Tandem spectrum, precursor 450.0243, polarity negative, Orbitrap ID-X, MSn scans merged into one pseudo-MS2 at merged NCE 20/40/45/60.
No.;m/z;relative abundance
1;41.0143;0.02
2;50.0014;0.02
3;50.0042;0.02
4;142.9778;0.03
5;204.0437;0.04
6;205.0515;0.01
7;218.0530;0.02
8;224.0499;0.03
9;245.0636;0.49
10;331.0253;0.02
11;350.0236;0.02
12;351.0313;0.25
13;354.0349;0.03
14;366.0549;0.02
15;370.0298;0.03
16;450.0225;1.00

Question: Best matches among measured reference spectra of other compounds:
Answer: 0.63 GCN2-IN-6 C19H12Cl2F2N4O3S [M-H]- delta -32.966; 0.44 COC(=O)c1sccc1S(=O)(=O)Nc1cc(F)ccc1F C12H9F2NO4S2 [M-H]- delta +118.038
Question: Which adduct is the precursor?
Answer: [M-H]-
Question: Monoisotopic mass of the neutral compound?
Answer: 451.0317
Question: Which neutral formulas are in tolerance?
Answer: C18H12ClF2N5O3S (-0.4 ppm), C19H10FN7O2S2 (-1.3 ppm), C14H10F5N7OS2 (+1.6 ppm), C20H13Cl2F6N (-3.0 ppm), C23H9ClF3N3O2 (-4.4 ppm); 182 CHNOPSFCl formulas within 5 ppm
Question: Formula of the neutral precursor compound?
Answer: C18H12ClF2N5O3S
Question: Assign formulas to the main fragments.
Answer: 245.0636 C12H7F2N4-
Question: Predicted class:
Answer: Pyridinesulfonamides
Question: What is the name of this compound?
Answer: GCN2iB
Question: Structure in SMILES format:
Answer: COc1ncc(Cl)cc1S(=O)(=O)Nc1ccc(F)c(C#Cc2cnc(N)nc2)c1F
